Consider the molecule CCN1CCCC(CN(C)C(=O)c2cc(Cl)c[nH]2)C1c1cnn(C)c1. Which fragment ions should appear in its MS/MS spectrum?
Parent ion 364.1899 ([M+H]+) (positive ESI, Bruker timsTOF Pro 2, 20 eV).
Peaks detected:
135.092 11
171.033 5
192.150 5
206.166 100
346.180 4
364.190 46
CCS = 188.0
